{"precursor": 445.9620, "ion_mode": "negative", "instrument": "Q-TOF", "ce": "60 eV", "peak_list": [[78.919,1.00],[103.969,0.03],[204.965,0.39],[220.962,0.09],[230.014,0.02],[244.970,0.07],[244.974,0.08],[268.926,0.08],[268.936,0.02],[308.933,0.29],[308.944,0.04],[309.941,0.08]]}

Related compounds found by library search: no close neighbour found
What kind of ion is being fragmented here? [M-H]-
Exact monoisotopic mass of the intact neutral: 446.9689
Neutral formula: C18H11BrFN3O3S
Peak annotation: 78.919 Br-
Which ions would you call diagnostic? 78.919 = bromide
Equivalents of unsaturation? 14
Assigned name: 6-bromo-N-[5-(4-fluorophenyl)-1,3,4-oxadiazol-2-yl]naphthalene-2-sulfonamide
Structure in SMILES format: O=S(=O)(Nc1nnc(-c2ccc(F)cc2)o1)c1ccc2cc(Br)ccc2c1
